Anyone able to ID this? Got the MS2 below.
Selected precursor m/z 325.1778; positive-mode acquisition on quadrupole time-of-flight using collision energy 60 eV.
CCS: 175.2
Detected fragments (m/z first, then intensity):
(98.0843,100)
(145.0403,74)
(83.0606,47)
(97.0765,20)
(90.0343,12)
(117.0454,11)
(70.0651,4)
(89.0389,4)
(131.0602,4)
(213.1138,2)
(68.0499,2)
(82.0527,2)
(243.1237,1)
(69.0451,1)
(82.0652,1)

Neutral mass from [M+H]+: 325.1778 - 1.0073 = 324.1705 Da.
The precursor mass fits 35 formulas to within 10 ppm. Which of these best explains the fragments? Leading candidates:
C14H21FN6O2 -1.5 ppm, 99%
C17H20N6O +2.0 ppm, 100%
C15H25N4O2P -3.1 ppm, 99%
Equal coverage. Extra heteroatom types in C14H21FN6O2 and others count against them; C17H20N6O stands (+2.0 ppm, RDBE 11).
Breaking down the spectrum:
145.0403 C8H5N2O+, loss of C9H16N4
98.0843 C5H10N2+, loss of C12H11N4O
97.0765 C5H9N2+, loss of C12H12N4O
90.0343 C6H4N+, loss of C11H17N5O
83.0606 C4H7N2+, loss of C13H14N4O
Pieces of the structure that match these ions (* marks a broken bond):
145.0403 *C(=O)c1n[nH]c2ccccc12
98.0843 *C1CN(*)CCN1C
97.0765 *C1CN(*)CCN1C
83.0606 *c1nccn1C
Conclusion: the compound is CN1CCN(C(=O)c2n[nH]c3ccccc23)CC1c1nccn1C, formula C17H20N6O.
